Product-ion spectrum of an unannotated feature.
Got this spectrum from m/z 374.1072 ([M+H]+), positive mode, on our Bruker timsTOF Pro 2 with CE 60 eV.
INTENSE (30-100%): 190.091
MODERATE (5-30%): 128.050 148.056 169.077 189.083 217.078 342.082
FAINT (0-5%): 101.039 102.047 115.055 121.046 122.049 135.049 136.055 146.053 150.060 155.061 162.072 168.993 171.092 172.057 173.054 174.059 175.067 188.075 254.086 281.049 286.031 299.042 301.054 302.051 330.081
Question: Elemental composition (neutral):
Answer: C19H17ClFN3O2
Question: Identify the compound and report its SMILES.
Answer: COc1ccc(Cl)cc1NC(=O)c1ccc(-n2nc(C)cc2C)c(F)c1
